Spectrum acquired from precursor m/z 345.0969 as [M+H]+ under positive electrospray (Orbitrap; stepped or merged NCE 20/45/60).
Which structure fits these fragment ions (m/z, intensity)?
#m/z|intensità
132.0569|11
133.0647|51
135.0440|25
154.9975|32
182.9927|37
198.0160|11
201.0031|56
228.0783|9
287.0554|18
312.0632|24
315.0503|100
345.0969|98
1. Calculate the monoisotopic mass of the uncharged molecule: 344.0896
2. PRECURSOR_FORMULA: C18H17O7+
3. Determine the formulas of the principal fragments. 315.0503 C16H11O7+; 312.0632 C17H12O6+; 287.0554 C15H11O6+
4. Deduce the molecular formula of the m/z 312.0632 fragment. C17H12O6+
5. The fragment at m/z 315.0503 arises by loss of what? C2H6
6. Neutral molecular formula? C18H16O7
7. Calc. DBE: 11
8. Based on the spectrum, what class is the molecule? Flavonoids / O-methylated flavonoids
9. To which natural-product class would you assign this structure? Shikimates and Phenylpropanoids; Flavonoids; Flavones
10. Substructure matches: phenol; methoxy; benzene ring
11. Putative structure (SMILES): COc1ccc(-c2cc(=O)c3c(O)c(OC)c(O)c(OC)c3o2)cc1
12. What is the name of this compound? Nevadensin
